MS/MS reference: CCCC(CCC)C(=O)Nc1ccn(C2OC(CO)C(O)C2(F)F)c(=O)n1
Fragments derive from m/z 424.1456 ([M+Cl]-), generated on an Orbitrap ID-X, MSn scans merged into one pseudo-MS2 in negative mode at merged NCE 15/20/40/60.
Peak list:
41.998, int 0.12 CNO-
109.021, int 0.19
110.036, int 0.06 C4H4N3O-
236.140, int 0.09 C12H18N3O2-
345.162, int 0.11 C16H23F2N2O4-
388.167, int 1.00 C17H24F2N3O5-
424.144, int 0.17
